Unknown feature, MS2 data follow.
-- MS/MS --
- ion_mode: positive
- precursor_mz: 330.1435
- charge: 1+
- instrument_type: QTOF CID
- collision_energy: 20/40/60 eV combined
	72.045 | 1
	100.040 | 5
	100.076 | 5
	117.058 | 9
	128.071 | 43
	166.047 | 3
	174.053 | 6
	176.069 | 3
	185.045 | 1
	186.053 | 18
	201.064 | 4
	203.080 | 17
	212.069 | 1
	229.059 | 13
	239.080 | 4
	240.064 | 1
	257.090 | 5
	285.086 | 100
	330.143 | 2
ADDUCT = [M+H]+
FORMULA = C15H18F3N3O2
SMILES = CCNC(=O)CCC(=O)N1CCc2ncc(C(F)(F)F)cc2C1
